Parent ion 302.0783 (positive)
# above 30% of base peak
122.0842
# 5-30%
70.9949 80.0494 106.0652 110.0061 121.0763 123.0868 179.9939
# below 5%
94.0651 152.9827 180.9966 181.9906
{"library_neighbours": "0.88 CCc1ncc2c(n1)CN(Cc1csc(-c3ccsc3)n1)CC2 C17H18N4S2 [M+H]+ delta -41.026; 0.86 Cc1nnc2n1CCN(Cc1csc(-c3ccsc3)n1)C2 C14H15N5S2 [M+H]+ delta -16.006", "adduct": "[M+H]+", "formula": "C15H15N3S2", "precursor_ion": "C15H16N3S2+", "smiles": "CC(NCc1csc(-c2cccs2)n1)c1ccncc1", "instrument": "Bruker timsTOF Pro 2", "collision_energy": "40 eV", "ccs": "162.5"}
